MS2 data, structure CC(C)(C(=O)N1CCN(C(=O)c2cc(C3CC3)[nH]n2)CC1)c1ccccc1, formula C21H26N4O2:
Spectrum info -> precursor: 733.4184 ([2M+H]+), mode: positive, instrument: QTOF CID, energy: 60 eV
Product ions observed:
91.0534   5
119.0854   67
135.0562   3
178.0984   6
221.1401   100
367.2142   7
